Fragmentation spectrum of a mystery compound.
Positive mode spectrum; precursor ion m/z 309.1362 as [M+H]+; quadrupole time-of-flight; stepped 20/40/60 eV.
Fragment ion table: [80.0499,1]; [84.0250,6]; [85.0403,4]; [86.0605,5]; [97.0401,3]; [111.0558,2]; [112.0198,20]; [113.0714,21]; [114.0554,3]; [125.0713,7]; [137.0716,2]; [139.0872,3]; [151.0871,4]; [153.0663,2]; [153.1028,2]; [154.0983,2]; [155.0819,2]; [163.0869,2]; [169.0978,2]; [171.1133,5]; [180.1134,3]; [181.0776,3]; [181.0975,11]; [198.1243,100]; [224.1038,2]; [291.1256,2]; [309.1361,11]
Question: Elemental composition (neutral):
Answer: C14H17FN4O3
Question: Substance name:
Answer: N-[(3S,4S)-4-[(1-ethyl-1H-pyrazol-4-yl)oxy]oxolan-3-yl]-4-fluoro-1H-pyrrole-2-carboxamide
Question: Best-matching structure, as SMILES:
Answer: CCn1cc(OC2COCC2NC(=O)c2cc(F)c[nH]2)cn1
